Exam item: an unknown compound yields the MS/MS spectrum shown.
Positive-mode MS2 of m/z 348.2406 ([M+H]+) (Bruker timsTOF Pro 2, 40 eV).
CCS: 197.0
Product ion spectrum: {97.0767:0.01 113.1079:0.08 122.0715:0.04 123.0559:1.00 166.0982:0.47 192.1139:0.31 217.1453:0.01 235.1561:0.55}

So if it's [M+H]+, the molecule itself is 348.2406 - 1.0073 = 347.2333 Da.
Within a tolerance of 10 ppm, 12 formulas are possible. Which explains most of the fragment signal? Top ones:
C15H30FN5O3 +0.2 ppm, 98%
C18H29N5O2 +3.5 ppm, 100%
C13H30ClN9 +5.9 ppm, 98%
C13H27F2N9 -7.0 ppm, 46%
Most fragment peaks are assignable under C18H29N5O2, so it is kept (+3.5 ppm, RDBE 7).
Proposed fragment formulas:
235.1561 C12H19N4O+, loss of C6H11NO
192.1139 C10H14N3O+, loss of C8H16N2O
166.0982 C8H12N3O+, loss of C10H18N2O
123.0559 C6H7N2O+, loss of C12H23N3O
113.1079 C6H13N2+, loss of C12H17N3O2
Possible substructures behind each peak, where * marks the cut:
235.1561 *C(C)N1CCN(C(=O)c2cc(C)n(C)n2)CC1
192.1139 *CCN(CC*)C(=O)c1cc(C)n(C)n1
123.0559 *C(=O)c1cc(C)n(C)n1
113.1079 *C(C)N1CCN(*)CC1
Best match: Cc1cc(C(=O)N2CCN(C(C)C(=O)NC3CCCC3)CC2)nn1C [C18H29N5O2]
